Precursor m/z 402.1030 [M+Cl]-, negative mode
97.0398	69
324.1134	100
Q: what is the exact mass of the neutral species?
367.1332
Formula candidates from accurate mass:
C11H20F2N7O3P (+0.7 ppm), C20H18FN3O3 (+1.0 ppm), C12H17N9O5 (-4.5 ppm); 44 CHNOPSFCl formulas within 5 ppm
From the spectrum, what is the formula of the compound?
C20H18FN3O3
Proposed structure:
Cc1cc(NC(=O)C(Cc2ccccc2)NC(=O)c2ccc(F)cc2)no1
Instrument:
Orbitrap ID-X
CE:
NCE 30%
